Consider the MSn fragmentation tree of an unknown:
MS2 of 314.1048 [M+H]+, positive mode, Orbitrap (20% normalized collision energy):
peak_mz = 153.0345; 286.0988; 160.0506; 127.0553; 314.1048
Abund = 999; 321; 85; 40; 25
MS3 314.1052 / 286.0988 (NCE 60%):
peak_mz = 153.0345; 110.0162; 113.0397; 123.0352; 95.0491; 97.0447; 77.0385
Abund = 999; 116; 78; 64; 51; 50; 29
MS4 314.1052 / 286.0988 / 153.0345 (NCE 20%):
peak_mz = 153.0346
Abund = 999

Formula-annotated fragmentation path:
C15H13FN5O2+, minus N2 gives C15H13FN3O2+, minus C7H7N3 gives C8H6FO2+
formula: C15H12FN5O2
smiles: COc1ccc(C(=O)Nc2cccc(-c3nn[nH]n3)c2)c(F)c1
